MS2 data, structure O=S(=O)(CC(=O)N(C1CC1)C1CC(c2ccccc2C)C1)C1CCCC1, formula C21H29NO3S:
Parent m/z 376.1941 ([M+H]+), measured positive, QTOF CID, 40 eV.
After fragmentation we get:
91.055;9% (C7H7+), 103.055;2% (C8H7+), 105.071;35% (C8H9+), 115.055;6% (C9H7+)
117.071;27% (C9H9+), 128.063;4% (C10H8+), 129.071;8% (C10H9+), 130.079;36% (C10H10+)
143.086;11% (C11H11+), 145.102;100% (C11H13+)
Ion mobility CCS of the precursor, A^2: 196.4
